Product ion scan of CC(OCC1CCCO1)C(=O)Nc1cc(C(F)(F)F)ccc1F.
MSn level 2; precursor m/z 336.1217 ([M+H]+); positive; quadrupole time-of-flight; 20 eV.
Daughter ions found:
67.055 5% "C5H7+"
85.065 100% "C5H9O+"
101.060 4% "C5H9O2+"
129.091 41% "C7H13O2+"
336.121 5% "C15H18F4NO3+"
Collision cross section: 172.2
